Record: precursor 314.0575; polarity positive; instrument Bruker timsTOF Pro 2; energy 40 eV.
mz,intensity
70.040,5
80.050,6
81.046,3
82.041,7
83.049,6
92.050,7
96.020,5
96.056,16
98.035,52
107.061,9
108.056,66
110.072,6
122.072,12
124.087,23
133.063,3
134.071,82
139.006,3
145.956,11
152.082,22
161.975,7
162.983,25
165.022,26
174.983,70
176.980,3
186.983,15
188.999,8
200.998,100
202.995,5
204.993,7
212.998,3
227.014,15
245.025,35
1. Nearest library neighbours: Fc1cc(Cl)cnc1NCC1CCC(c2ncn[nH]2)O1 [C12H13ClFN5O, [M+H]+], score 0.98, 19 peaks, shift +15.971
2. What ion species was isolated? [M+H]+
3. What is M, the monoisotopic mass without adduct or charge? 313.0497
4. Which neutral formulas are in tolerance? C12H13Cl2N5O (+1.6 ppm), C11H12F4NO3P (+3.6 ppm), C15H11N3O3S (-6.0 ppm), C9H16ClF4NO2S (-7.7 ppm), C11H4FN9O2 (+9.7 ppm); 69 CHNOPSFCl formulas within 10 ppm
5. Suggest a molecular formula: C12H13Cl2N5O
6. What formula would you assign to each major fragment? 200.998 C8H7Cl2N2+, 174.983 C6H5Cl2N2+, 134.071 C7H8N3+, 108.056 C5H6N3+, 98.035 C3H4N3O+
7. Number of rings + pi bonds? 8
8. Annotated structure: Clc1cnc(NCC2CCC(c3ncn[nH]3)O2)c(Cl)c1
